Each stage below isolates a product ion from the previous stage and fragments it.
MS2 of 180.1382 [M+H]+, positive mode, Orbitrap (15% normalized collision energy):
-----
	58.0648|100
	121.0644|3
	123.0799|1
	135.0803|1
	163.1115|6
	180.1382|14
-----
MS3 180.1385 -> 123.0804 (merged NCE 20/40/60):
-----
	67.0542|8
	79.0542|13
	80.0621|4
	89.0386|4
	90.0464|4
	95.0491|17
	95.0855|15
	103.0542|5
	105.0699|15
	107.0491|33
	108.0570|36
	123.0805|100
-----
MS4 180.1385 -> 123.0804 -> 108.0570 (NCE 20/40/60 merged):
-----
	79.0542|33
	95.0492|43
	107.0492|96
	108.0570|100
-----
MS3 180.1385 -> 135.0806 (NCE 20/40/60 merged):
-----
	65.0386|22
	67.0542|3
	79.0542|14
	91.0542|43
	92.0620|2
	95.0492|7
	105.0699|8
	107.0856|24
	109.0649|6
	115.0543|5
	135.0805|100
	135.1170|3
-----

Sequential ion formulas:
C11H18NO+ -(C3H7N)-> C8H11O+ -(CH3)-> C7H8O+
C11H18NO+ -(C2H7N)-> C9H11O+
1. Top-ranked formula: C11H17NO
2. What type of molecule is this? Benzenoids / Phenol ethers
3. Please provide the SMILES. Cc1cccc(C)c1OCC(C)N
4. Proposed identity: Mexiletine
